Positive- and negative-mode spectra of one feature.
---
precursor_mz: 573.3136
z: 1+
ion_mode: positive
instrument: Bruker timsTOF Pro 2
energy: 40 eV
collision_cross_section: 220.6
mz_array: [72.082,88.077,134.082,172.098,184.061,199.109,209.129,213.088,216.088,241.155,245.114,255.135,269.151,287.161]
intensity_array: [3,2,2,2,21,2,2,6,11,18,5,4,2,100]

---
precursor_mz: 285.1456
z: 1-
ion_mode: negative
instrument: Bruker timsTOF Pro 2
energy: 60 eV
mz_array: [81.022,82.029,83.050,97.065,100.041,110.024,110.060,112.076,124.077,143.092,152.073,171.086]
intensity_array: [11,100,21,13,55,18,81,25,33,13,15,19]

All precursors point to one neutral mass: 286.1532 from 573.3136 as [2M+H]+; 286.1529 from 285.1456 as [M-H]-.
1. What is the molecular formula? C13H22N2O5
2. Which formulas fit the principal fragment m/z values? from the [2M+H]+ precursor, 287.161 C13H23N2O5+, 241.155 C12H21N2O3+, 216.088 C9H14NO5+, 213.088 C9H13N2O4+, 184.061 C8H10NO4+
3. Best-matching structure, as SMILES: COCCC(NC(=O)C1CC(=O)N(C(C)C)C1)C(=O)O
4. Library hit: 4-methoxy-2-{[5-oxo-1-(propan-2-yl)pyrrolidin-3-yl]formamido}butanoic acid
